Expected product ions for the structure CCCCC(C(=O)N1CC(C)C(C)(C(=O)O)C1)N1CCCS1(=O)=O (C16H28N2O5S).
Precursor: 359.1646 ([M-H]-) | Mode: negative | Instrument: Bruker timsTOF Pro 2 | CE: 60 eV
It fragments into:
142.087 16
129.103 3
120.013 100
96.999 2
91.981 88
90.986 25
64.970 26
63.962 23
